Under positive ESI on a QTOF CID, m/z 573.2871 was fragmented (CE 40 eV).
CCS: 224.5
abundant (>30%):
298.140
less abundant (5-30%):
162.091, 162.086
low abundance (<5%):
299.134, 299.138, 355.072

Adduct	[2M+Na]+
Neutral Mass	275.1495
Formula	C12H17N7O
Fragments	298.140 C12H17N7NaO+
Groups	lactam
Smiles	CC(C)(C)N1CC(Nc2ccc3nnnn3n2)CC1=O
